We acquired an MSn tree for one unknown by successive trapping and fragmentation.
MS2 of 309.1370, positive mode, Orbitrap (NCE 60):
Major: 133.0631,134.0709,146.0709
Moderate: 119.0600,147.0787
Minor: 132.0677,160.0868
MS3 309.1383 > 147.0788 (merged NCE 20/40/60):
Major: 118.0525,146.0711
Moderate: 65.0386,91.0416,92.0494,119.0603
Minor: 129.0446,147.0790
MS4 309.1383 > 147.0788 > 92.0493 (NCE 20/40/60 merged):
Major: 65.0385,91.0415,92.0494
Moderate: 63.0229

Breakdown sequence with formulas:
C14H21N4O2S+ -(C6H12NO2S)-> C8H9N3+
Question: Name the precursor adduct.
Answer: [M+H]+
Question: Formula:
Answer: C14H20N4O2S
Question: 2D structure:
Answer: CCCS(=O)(=O)N1CCN(c2nc3ccccc3[nH]2)CC1
